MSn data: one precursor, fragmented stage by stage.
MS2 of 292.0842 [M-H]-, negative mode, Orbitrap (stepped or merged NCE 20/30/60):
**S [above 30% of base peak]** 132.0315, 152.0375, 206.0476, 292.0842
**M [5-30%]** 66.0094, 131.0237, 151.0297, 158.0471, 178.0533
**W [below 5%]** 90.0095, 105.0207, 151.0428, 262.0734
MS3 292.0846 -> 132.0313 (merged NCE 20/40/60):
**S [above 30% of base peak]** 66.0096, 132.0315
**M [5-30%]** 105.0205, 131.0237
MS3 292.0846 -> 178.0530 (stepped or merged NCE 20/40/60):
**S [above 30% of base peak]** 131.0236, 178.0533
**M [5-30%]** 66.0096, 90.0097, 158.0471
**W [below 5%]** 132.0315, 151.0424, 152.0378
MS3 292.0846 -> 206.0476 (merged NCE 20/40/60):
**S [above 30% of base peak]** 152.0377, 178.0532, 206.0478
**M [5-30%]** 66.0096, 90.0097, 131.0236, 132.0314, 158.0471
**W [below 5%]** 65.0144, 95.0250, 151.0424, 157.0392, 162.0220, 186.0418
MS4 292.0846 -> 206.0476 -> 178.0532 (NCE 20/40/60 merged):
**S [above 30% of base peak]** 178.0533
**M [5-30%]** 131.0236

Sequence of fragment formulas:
C12H11FN5O3- -(C7H9FO3)-> C5H2N5-
C12H11FN5O3- -(C5H6O3)-> C7H5FN5-
C12H11FN5O3- -(CH7FO3)-> C11H4N5-
{"formula": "C12H12FN5O3", "name": "Islatravir", "smiles": "C#CC1(CO)OC(n2cnc3c(N)nc(F)nc32)CC1O"}
